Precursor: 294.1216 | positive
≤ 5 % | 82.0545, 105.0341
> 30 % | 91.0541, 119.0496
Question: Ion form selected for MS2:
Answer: [M+Na]+
Question: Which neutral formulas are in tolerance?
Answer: C15H17N3O2 (+1.1 ppm), C9H23Cl2N5 (-2.5 ppm), C8H14FN9O (+6.8 ppm), C7H22ClN7S (-8.2 ppm), C10H23FNO4P (-9.2 ppm); 20 CHNOPSFCl formulas within 10 ppm
Question: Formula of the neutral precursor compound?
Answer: C15H17N3O2
Question: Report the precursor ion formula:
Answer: C15H17N3NaO2+
Question: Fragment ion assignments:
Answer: 119.0496 C8H7O+, 91.0541 C7H7+
Question: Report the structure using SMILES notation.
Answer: c1cc(C)ccc1C(=O)N1CCCCC1c1ncon1
Question: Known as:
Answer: 1-(4-methylbenzoyl)-2-(1,2,4-oxadiazol-3-yl)piperidine
Question: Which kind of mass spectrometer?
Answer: Bruker timsTOF Pro 2
Question: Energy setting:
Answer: 40 eV
Question: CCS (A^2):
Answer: 173.0
